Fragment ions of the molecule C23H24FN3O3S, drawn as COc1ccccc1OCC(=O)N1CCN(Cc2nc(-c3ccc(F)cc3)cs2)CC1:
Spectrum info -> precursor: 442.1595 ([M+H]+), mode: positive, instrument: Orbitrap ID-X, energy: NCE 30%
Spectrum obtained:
[87.0914]=3 [C4H11N2+]
[99.0914]=6 [C5H11N2+]
[192.0276]=19 [C10H7FNS+]
[208.0965]=3 [C11H14NO3+]
[263.1388]=100 [C14H19N2O3+]
[278.1120]=3 [C14H17FN3S+]
[328.0799]=3
[442.1586]=17 [C23H25FN3O3S+]
